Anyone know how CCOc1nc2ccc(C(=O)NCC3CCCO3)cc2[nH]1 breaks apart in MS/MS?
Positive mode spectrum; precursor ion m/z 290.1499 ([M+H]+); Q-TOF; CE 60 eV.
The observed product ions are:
78.034: 10%
105.045: 100%
106.029: 3%
133.040: 90%
161.035: 24%
CCS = 170.6
